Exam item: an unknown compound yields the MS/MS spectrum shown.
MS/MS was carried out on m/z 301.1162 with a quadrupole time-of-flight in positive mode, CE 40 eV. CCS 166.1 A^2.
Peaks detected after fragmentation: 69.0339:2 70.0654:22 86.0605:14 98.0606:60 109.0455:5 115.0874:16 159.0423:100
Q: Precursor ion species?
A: [M+H]+
Q: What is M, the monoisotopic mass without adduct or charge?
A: 300.1086
Q: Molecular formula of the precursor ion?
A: C14H16F3N2O2+
Q: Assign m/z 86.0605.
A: C4H8NO+
Q: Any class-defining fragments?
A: 70.0654 = pyrrolinium (proline/pyrrolidine immonium)
Q: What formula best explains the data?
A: C14H15F3N2O2
Q: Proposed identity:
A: 1-{2-[3-(trifluoromethyl)phenyl]acetyl}pyrrolidine-3-carboxamide
Q: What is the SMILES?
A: NC(=O)C1CCN(C(=O)Cc2cccc(C(F)(F)F)c2)C1
